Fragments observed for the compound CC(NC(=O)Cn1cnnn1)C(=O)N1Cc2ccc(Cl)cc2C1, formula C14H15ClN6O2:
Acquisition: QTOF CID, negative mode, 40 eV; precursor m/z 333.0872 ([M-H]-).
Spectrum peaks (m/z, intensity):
+++ (above 30% of base peak): 98.0361,124.0518,150.0117,152.0465 | ++ (5-30%): 80.0252,110.0248,125.0164,206.0390
Collision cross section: 178.0
